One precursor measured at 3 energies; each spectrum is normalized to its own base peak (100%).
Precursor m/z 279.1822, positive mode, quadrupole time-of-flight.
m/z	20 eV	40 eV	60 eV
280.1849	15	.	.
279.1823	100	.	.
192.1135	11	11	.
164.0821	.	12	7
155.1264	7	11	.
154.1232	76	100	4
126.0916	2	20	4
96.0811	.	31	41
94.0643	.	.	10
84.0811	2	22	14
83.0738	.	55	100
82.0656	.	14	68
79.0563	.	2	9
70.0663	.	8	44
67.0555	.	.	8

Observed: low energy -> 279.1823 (C14H23N4O2+) base peak; high energy -> 83.0738 (C5H9N+) base peak.
1. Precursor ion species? [M+H]+
2. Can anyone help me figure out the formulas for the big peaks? 192.1135 C10H14N3O+, 164.0821 C8H10N3O+, 154.1232 C9H16NO+, 126.0916 C7H12NO+, 96.0811 C6H10N+, 84.0811 C5H10N+, 83.0738 C5H9N+, 82.0656 C5H8N+
3. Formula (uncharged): C14H22N4O2
4. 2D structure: COc1ccnc(NC2CCN(C3CCOC3)CC2)n1
